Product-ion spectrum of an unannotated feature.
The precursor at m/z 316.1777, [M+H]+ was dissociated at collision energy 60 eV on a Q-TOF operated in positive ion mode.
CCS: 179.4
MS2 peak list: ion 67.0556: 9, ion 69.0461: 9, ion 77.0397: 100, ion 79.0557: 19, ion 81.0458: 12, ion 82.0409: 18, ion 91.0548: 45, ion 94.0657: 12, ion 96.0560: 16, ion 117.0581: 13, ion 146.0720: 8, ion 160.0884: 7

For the [M+H]+ case the neutral comes to 316.1777 - 1.0073 = 315.1704 Da.
Taking C16H21N5O2 from the 24 candidates at 10 ppm (+2.9 ppm error, RDBE 9).
Reading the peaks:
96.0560 C4H6N3+, loss of C12H16N2O2
91.0548 C7H7+, loss of C9H15N5O2
82.0409 C3H4N3+, loss of C13H18N2O2
79.0557 C6H7+, loss of C10H15N5O2
77.0397 C6H5+, loss of C10H17N5O2
Annotated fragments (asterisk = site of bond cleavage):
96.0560 *Cn1cc(N*)cn1
82.0409 *Nc1cnn(*)c1
Confirmed: C#CCCC1(CCC(=O)Nc2cnn(CC3CCCO3)c2)N=N1 (C16H21N5O2).
